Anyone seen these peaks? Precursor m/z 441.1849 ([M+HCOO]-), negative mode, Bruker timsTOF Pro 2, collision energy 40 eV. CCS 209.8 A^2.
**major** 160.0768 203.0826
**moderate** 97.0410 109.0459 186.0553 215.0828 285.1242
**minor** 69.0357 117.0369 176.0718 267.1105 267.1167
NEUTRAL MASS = 396.1849
PRECURSOR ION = C24H26FN2O5-
FRAGMENTS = 215.0828 C12H11N2O2-, 203.0826 C11H11N2O2-, 160.0768 C10H10NO-
FORMULA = C23H25FN2O3
RDBE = 12
GROUPS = alcohol, urea, benzene ring, piperidine, furan, aryl fluoride
SMILES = CC(NC(=O)N1CCC(O)(Cc2ccc(F)cc2)CC1)c1cc2ccccc2o1
